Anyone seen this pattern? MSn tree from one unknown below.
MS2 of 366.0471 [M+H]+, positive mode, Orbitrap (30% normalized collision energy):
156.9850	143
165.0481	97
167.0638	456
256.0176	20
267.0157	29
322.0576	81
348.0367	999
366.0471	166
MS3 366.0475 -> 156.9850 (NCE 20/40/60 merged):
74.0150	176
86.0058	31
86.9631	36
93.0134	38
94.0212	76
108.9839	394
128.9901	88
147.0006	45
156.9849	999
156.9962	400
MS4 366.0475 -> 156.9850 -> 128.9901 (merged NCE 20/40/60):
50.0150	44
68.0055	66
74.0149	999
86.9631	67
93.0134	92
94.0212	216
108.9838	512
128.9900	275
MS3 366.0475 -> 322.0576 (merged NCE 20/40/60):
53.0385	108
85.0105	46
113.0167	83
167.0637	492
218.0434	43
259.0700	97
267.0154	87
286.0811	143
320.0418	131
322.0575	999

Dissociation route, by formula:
C16H14ClFN3O2S+ -(C9H11N3OS)-> C7H3ClFO+ -(CO)-> C6H3ClF+
C16H14ClFN3O2S+ -(CO2)-> C15H14ClFN3S+
Molecular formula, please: C16H13ClFN3O2S. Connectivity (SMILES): n1c(C)c(NC(=O)c2c(F)cccc2Cl)c(=O)n2c(C)c(C)sc12.
